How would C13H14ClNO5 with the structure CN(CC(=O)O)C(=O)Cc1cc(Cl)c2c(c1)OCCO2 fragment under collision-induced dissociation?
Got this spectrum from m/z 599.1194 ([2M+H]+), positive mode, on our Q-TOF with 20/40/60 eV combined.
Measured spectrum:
peaks = [(30.009, 5.0, "CH2O+"), (183.022, 37.5, "C9H8ClO2+"), (183.028, 54.7), (300.063, 100.0, "C13H15ClNO5+")]
Collision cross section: 220.7
